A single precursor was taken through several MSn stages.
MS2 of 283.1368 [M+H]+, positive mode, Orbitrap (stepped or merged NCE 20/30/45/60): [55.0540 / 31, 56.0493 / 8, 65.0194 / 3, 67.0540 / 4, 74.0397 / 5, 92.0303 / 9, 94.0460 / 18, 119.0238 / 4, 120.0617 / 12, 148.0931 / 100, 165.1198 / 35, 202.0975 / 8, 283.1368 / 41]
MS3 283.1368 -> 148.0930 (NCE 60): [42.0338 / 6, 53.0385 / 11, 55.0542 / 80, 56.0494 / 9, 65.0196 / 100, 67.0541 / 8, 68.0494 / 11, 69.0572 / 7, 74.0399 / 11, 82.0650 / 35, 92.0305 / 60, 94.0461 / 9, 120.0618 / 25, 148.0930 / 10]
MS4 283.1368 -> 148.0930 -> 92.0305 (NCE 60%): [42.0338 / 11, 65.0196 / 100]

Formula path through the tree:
C13H17F2N4O+ -(C6H5N3O)-> C7H12F2N+ -(C4H8)-> C3H4F2N+
1. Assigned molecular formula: C13H16F2N4O
2. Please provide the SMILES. N#Cc1ccc(C(=O)NC2CCN(CC(F)F)CC2)[nH]1
